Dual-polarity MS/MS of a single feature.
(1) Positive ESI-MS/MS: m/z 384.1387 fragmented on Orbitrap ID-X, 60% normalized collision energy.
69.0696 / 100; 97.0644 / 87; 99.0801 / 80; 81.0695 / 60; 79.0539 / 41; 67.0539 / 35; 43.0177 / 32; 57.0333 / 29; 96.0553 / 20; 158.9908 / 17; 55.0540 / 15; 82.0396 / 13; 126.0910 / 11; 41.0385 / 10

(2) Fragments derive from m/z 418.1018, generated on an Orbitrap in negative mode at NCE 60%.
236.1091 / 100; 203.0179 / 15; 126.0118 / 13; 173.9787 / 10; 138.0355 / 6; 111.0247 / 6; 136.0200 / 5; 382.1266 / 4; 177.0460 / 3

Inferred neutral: 383.1314 from 384.1387 as [M+H]+, 383.1324 from 418.1018 as [M+Cl]-
{"formula": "C17H22FN3O4S", "fragments": "from the [M+Cl]- precursor, 203.0179 C8H8FO3S-; 111.0247 C6H4FO-", "smiles": "CCOc1ccc(S(=O)(=O)Nc2cnn(CC3CCOCC3)c2)cc1F"}
